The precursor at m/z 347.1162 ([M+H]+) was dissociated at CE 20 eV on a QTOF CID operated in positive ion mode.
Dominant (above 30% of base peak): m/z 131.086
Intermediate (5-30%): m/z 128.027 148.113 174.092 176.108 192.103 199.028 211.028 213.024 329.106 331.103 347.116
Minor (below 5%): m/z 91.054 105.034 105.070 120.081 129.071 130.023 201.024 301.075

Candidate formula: C18H19ClN2O3. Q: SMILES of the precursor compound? O=C(NCC(CCO)c1ccccc1)C(=O)Nc1cccc(Cl)c1.
